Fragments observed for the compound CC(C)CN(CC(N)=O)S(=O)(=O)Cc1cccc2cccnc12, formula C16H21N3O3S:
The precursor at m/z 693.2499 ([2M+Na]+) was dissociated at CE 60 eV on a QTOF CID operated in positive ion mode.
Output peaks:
109.038 [23]
142.066 [100]
151.085 [27]
153.100 [38]
180.041 [5]
182.056 [7]
Ion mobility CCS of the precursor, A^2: 253.0
